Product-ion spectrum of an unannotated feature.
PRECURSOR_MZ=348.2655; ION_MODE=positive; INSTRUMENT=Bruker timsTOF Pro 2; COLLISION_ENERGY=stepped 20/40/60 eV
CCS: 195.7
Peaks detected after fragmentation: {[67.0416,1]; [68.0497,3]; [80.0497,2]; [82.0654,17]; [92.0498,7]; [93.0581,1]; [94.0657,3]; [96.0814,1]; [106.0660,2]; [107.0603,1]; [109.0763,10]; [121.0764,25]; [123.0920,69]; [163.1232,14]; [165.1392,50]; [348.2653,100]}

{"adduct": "[M+H]+", "formula": "C20H33N3O2", "smiles": "CC(C)N(C)c1ccc(CN2CCC(OC3CCOCC3)CC2)cn1"}
